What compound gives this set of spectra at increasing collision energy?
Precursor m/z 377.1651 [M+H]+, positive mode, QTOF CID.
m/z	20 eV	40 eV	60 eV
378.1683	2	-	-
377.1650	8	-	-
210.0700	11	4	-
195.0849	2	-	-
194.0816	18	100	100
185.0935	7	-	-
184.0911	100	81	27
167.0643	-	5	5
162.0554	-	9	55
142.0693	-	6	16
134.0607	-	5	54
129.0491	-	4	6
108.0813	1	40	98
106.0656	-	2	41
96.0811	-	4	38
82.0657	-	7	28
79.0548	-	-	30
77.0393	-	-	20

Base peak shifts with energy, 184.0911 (C8H14N3S+) first, then 194.0816 (C10H12NO3+) at the top of the ramp.
1. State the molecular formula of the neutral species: C18H24N4O3S
2. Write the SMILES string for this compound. CCc1[nH]c(C(=O)Nc2ncc(C3CCNCC3)s2)c(C)c1C(=O)OC
